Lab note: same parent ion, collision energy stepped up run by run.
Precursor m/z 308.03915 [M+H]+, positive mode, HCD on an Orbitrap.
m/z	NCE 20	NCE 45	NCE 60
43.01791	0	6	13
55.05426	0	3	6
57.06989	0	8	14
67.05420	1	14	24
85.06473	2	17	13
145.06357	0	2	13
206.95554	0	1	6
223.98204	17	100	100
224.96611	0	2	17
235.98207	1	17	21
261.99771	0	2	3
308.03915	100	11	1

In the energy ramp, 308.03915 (C13H15BrN3O+) starts as the base peak and 223.98204 (C8H7BrN3+) ends as it.
Question: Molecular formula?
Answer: C13H14BrN3O
Question: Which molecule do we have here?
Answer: 6-bromo-N-[(oxolan-2-yl)methyl]quinazolin-2-amine
Question: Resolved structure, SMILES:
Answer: Brc1ccc2nc(NCC3CCCO3)ncc2c1
